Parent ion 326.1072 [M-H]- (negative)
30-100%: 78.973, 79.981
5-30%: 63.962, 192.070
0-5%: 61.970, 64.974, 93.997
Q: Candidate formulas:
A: C15H21NO5S (+1.3 ppm), C8H19ClFN9S (-3.6 ppm), C12H20ClF2N3O3 (-5.0 ppm), C15H22ClN3OS (-8.4 ppm), C12H25NO5S2 (-9.0 ppm); 48 CHNOPSFCl formulas within 10 ppm
Q: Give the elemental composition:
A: C15H21NO5S
Q: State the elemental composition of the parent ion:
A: C15H20NO5S-
Q: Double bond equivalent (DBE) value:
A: 6
Q: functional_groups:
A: carboxylic acid; sulfonamide; benzene ring
Q: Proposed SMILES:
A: O=C(O)c1cccc(CNS(=O)(=O)CCC2CCOCC2)c1
Q: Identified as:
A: 3-{[2-(oxan-4-yl)ethanesulfonamido]methyl}benzoic acid
Q: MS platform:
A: Bruker timsTOF Pro 2
Q: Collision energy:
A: 60 eV
Q: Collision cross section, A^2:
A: 171.8
